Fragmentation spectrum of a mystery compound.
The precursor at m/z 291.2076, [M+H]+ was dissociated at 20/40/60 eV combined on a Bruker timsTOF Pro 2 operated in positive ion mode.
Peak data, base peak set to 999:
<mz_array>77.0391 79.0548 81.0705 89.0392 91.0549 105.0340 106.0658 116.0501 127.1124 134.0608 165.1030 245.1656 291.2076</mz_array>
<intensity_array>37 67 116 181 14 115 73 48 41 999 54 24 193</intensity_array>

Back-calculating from [M+H]+, 291.2076 - 1.0073 yields a neutral mass of 290.2003 Da.
My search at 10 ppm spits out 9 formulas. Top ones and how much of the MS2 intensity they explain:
C17H26N2O2 +3.1 ppm, 100%
C12H27ClN6 +6.0 ppm, 63%
C10H23FN8O +8.4 ppm, 14%
Highest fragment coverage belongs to C17H26N2O2, which deviates by +3.1 ppm and has RDBE 6.
Fragment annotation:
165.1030 C9H13N2O+, loss of C8H14O
134.0608 C8H8NO+, loss of C9H19NO
127.1124 C8H15O+, loss of C9H12N2O
116.0501 C8H6N+, loss of C9H21NO2
106.0658 C7H8N+, loss of C10H19NO2
105.0340 C7H5O+, loss of C10H22N2O; benzoyl
89.0392 C7H5+, loss of C10H22N2O2
81.0705 C6H9+, loss of C11H18N2O2
79.0548 C6H7+, loss of C11H20N2O2
Portions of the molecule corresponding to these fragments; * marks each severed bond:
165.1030 *N(C)C(=O)c1ccc(CN)cc1
134.0608 *C(=O)c1ccc(CN)cc1
127.1124 *C1CC(OCC)C1(C)C
106.0658 *c1ccc(CN)cc1
These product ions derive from CC1(C)C(OCC)CC1N(C)C(=O)c1ccc(CN)cc1, molecular formula C17H26N2O2.
